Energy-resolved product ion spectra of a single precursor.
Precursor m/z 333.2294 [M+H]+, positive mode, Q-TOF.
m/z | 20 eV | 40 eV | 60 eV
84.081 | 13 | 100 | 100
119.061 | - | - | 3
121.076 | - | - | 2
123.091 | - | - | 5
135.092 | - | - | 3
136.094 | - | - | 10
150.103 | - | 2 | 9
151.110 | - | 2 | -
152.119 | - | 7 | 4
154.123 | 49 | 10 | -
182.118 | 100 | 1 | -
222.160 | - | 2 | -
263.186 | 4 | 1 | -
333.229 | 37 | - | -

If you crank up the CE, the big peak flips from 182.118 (C10H16NO2+) to 84.081 (C5H10N+).
FRAGMENTS: 182.118 C10H16NO2+; 154.123 C9H16NO+; 84.081 C5H10N+
FORMULA: C18H28N4O2
SMILES: N(Cc1ccnc(N(C)C)c1)C(=O)C1CCCCN1C(=O)CCC
